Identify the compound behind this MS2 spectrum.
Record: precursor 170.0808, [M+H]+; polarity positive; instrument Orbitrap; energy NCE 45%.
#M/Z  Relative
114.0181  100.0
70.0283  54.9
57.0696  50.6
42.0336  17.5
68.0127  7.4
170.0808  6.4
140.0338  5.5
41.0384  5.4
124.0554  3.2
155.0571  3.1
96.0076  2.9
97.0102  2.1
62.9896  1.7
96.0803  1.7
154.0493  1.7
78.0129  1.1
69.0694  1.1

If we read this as [M+H]+, the neutral should be 170.0808 - 1.0073 = 169.0735 Da.
Q: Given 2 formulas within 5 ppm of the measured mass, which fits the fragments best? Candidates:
C6H13F2NS -0.9 ppm, 71%
C8H11NO3 -2.2 ppm, 97%
No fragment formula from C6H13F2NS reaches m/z 70.0283, yet C8H11NO3 explains it as C3H4NO+.
The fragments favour C8H11NO3 (-2.2 ppm; RDBE 4).
Observed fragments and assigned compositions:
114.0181 C4H4NO3+, loss of butene (C4H8)
70.0283 C3H4NO+, loss of C5H8O2
68.0127 C3H2NO+, loss of C5H10O2
57.0696 C4H9+, loss of C4H3NO3; butyl cation
42.0336 C2H4N+, loss of C6H8O3
Each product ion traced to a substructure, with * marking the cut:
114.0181 *c1ncc(C(=O)O)o1
70.0283 *c1cnc(*)o1
68.0127 *c1cnc(*)o1
57.0696 *C(C)(C)C
What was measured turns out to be CC(C)(C)c1ncc(C(=O)O)o1, i.e. C8H11NO3.
